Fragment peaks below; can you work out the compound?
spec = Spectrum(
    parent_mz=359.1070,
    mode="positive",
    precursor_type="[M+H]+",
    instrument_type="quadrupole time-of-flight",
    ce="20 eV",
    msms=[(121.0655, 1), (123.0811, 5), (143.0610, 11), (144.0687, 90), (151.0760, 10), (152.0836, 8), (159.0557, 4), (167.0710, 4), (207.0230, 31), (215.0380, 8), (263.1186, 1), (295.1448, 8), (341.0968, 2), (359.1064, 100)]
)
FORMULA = C18H18N2O4S
SMILES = n1cccc2cccc(NS(=O)(=O)c3cc(OC)c(C)cc3OC)c12
